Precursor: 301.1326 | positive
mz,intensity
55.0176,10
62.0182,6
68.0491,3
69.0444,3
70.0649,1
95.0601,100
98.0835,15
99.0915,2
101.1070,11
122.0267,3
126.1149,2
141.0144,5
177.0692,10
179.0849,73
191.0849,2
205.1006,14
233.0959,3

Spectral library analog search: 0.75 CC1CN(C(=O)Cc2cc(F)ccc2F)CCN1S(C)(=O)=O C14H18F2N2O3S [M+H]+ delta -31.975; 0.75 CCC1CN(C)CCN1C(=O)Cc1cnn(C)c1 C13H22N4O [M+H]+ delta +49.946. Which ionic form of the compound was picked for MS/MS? [M+H]+. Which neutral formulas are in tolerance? C12H20N4O3S (-1.0 ppm), C12H26ClO4P (-1.3 ppm), C10H14F2N8O (-1.8 ppm), C20H16N2O (-3.1 ppm); 20 CHNOPSFCl formulas within 5 ppm. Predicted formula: C12H20N4O3S. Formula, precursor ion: C12H21N4O3S+. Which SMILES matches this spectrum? CC(C(=O)N1CCCN(S(C)(=O)=O)CC1)n1cccn1. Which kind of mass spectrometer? Orbitrap ID-X. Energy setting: 45% (normalized).
